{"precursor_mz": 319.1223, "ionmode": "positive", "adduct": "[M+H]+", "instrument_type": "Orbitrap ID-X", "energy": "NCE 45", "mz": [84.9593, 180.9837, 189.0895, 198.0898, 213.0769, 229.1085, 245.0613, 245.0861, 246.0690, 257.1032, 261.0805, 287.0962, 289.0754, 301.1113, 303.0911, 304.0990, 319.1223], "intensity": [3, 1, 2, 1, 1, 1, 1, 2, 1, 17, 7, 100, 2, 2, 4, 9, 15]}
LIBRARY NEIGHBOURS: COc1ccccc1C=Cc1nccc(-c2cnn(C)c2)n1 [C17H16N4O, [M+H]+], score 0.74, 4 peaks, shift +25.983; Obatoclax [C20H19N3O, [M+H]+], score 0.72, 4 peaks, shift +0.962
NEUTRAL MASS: 318.1150
CANDIDATE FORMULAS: C15H18N4O2S (-0.1 ppm), C11H23FO7S (+0.5 ppm), C13H20FN2O4P (+1.7 ppm); 29 CHNOPSFCl formulas within 5 ppm
FORMULA: C15H18N4O2S
FRAGMENTS: 304.0990 C14H16N4O2S+; 287.0962 C14H15N4OS+; 257.1032 C13H13N4O2+
GROUPS: amide, methoxy, aniline nitrogen, thioether, benzene ring, pyrimidine
NAME: N-(4-methoxy-3-{[5-methyl-2-(methylsulfanyl)pyrimidin-4-yl]amino}phenyl)acetamide
SMILES: c1(C)cnc(SC)nc1Nc1cc(NC(C)=O)ccc1OC
